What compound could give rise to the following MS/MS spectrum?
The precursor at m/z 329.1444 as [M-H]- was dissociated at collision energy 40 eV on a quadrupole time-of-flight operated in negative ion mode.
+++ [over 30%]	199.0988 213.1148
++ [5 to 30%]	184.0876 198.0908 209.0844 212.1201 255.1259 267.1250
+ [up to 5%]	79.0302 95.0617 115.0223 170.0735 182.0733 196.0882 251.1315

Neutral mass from [M-H]-: 329.1444 + 1.0073 = 330.1517 Da.
Taking C17H22N4OS from the 45 candidates at 10 ppm (+0.7 ppm error, RDBE 9).
Assign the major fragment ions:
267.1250 C15H15N4O-, loss of C2H6S
255.1259 C14H15N4O-, loss of C3H6S
213.1148 C12H13N4-, loss of C5H8OS
209.0844 C12H9N4-, loss of C5H12OS
199.0988 C11H11N4-, loss of C6H10OS
184.0876 C11H10N3-, loss of C6H11NOS
182.0733 C11H8N3-, loss of C6H13NOS
Fragment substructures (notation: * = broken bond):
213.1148 *CNc1nc(-c2ccccn2)nc(C)c1C
199.0988 *Nc1nc(-c2ccccn2)nc(C)c1C
184.0876 *c1nc(-c2ccccn2)nc(C)c1C
182.0733 *c1nc(-c2ccccn2)nc(C)c1C
ID: Cc1nc(-c2ccccn2)nc(NCC2(O)CCSCC2)c1C  FORMULA: C17H22N4OS
